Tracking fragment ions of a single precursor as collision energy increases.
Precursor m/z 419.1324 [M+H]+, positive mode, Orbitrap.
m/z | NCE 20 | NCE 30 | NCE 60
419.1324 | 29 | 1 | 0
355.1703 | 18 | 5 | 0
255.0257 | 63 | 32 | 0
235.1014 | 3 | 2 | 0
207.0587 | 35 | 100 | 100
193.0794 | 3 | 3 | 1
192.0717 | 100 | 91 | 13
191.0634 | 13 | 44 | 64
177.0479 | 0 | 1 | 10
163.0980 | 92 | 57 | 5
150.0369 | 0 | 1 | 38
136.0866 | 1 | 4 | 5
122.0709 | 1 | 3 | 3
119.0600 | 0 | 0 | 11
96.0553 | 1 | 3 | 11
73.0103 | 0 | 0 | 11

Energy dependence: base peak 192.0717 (C10H12N2S+) at low CE -> 207.0587 (C10H11N2OS+) at high CE.
1. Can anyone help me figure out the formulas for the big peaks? 255.0257 C10H11N2O2S2+, 207.0587 C10H11N2OS+, 192.0717 C10H12N2S+, 191.0634 C10H11N2S+, 163.0980 C8H11N4+, 119.0600 C7H7N2+, 96.0553 C4H6N3+
2. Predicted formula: C18H22N6O2S2
3. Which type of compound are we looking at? Piperazines
4. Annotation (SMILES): Cc1csc(-c2cc(S(=O)(=O)N3CCN(c4ncccn4)CC3)c(C)n2C)n1
